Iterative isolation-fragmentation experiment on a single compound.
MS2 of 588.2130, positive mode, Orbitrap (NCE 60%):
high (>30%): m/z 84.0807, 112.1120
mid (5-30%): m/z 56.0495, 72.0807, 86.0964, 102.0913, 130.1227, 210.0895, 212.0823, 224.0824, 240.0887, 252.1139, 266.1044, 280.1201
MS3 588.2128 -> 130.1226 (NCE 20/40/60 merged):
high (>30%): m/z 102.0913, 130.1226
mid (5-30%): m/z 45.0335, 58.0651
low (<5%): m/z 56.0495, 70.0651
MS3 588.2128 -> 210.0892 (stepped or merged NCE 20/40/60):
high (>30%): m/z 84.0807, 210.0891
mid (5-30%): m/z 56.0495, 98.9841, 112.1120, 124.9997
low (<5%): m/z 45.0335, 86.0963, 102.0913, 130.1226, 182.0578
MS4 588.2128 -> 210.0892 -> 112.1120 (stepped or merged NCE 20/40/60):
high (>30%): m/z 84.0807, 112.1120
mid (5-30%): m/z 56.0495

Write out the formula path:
C26H32FN7O6P+ -(C19H16FN6O5P)-> C7H16NO+
C26H32FN7O6P+ -(C19H15FN6O2)-> C7H17NO4P+ -(H3O4P)-> C7H14N+
Q: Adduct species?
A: [M+H]+
Q: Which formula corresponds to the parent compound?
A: C26H31FN7O6P
Q: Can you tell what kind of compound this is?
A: Diazanaphthalenes / Benzodiazines
Q: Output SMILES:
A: CCN(CCCOc1ccc2c(Nc3cc(CC(=O)Nc4cccc(F)c4)[nH]n3)ncnc2c1)CCOP(=O)(O)O
Q: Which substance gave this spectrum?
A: Barasertib
